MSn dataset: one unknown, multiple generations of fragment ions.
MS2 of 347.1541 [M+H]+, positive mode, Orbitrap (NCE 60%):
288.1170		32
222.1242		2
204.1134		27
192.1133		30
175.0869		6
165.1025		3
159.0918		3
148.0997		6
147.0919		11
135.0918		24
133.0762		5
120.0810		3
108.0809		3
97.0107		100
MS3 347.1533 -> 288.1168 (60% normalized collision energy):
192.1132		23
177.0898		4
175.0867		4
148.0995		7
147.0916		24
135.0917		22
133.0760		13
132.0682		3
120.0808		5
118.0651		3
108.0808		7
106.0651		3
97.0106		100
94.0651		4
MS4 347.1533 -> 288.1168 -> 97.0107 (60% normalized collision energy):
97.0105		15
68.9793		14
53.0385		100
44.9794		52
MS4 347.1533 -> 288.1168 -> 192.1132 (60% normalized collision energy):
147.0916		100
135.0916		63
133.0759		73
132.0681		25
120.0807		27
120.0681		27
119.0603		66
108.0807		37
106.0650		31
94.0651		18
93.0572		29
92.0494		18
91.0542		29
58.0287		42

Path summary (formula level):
C17H23N4O2S+ -(C2H5NO)-> C15H18N3OS+ -(C10H13N3O)-> C5H5S+
C17H23N4O2S+ -(C2H5NO)-> C15H18N3OS+ -(C5H4S)-> C10H14N3O+
Formula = C17H22N4O2S
Smiles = c1ccsc1CNC(=O)CN1CCc2[nH]cnc2C12CCOCC2
